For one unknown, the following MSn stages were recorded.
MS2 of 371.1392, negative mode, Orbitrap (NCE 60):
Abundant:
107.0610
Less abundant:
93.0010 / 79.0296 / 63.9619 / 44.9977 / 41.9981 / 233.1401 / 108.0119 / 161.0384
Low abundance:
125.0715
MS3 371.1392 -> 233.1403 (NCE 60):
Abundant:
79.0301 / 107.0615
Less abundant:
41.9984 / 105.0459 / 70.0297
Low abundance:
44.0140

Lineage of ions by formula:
C15H23N4O5S- -(C3H6O4S)-> C12H17N4O-
{"adduct": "[M+HCOO]-", "formula": "C14H22N4O3S", "name": "N-[1-(ethanesulfonyl)piperidin-4-yl]-4-ethylpyrimidine-5-carboxamide", "smiles": "O=S(=O)(CC)N1CCC(NC(=O)c2cncnc2CC)CC1"}
